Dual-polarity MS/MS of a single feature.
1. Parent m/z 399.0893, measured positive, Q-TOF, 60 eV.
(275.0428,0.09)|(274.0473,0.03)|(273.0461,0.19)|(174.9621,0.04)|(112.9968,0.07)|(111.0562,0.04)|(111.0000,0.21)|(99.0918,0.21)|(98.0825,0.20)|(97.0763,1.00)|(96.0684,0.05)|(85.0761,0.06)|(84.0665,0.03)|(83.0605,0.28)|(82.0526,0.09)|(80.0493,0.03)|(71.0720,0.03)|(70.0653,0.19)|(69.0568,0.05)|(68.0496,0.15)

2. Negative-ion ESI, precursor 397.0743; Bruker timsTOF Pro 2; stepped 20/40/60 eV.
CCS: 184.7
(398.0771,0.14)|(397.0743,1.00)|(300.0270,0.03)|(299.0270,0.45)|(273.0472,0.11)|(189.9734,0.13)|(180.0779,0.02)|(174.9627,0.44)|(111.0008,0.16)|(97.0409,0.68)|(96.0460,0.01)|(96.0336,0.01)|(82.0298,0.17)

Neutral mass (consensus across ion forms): 398.0820 from 399.0893 as [M+H]+; 398.0816 from 397.0743 as [M-H]-
FORMULA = C16H19ClN4O4S
FRAGMENTS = from the [M+H]+ precursor, 273.0461 C11H14ClN2O2S+, 111.0000 C6H4Cl+, 99.0918 C5H11N2+, 97.0763 C5H9N2+, 83.0605 C4H7N2+
SMILES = Cc1cc(NC(=O)CN2CCN(S(=O)(=O)c3ccc(Cl)cc3)CC2)no1
NAME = 2-[4-(4-chlorobenzenesulfonyl)piperazin-1-yl]-N-(5-methyl-1,2-oxazol-3-yl)acetamide
